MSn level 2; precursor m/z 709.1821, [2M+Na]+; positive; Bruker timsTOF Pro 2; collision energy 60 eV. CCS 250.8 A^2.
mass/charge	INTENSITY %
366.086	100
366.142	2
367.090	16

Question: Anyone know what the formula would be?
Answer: C15H16F3N3OS
